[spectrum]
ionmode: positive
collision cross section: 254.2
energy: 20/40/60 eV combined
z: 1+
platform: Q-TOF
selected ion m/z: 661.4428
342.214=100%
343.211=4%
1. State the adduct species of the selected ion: [2M+Na]+
2. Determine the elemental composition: C18H29N3O2
